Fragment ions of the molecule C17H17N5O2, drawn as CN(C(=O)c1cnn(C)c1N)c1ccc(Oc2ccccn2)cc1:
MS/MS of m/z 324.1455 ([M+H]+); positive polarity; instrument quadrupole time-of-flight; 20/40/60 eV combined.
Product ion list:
# LARGE [30-100%]
124.051 [C5H6N3O+]
# MEDIUM [5-30%]
106.065 [C7H8N+] 107.073 [C7H9N+] 201.103 [C12H13N2O+] 324.146 [C17H18N5O2+]
# SMALL [0-5%]
96.045 [C5H6NO+] 199.087 [C12H11N2O+]
